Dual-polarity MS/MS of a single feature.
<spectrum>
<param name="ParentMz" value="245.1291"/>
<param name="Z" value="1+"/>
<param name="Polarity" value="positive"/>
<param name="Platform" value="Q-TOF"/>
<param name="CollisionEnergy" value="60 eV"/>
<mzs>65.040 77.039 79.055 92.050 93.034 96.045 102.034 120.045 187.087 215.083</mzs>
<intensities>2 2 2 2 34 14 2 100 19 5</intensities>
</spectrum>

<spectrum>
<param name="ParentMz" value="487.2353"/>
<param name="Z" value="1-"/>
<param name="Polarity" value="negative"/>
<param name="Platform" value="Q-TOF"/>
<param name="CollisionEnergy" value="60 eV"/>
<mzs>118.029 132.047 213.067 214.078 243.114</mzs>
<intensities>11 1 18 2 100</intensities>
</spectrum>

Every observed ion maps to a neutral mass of 244.1218 from 245.1291 as [M+H]+; 244.1213 from 487.2353 as [2M-H]-.
1. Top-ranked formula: C14H16N2O2
2. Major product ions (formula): from the [2M-H]- precursor, 243.114 C14H15N2O2-, 213.067 C12H9N2O2-, 118.029 C7H4NO-
3. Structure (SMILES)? CCC(C)c1cc(=O)[nH]c(-c2cccc(O)c2)n1
4. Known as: 6-(butan-2-yl)-2-(3-hydroxyphenyl)-3,4-dihydropyrimidin-4-one
